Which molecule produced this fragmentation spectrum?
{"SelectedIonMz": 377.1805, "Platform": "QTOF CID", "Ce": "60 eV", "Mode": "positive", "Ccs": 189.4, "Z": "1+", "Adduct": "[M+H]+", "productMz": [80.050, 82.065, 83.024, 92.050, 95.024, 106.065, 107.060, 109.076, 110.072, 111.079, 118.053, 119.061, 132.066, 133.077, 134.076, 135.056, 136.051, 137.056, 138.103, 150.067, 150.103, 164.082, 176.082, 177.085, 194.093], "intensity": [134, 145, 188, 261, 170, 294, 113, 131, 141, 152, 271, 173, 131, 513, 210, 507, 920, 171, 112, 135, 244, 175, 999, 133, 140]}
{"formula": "C16H23F3N4O3", "groups": "urea; pyrazole; trifluoromethyl", "smiles": "Cn1nc(C2CCCO2)cc1NC(=O)NC(CC1CCCO1)C(F)(F)F"}
